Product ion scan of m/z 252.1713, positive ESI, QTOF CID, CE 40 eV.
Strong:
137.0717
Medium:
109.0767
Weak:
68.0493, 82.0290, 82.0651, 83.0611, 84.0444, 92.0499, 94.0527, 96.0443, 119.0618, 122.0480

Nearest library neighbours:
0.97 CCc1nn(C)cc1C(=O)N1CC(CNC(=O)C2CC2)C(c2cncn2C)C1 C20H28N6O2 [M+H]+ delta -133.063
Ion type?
[M+H]+
Provide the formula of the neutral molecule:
C13H21N3O2
RDBE:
5
Connectivity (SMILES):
CCc1nn(C)cc1C(=O)N1CCCCC1CO
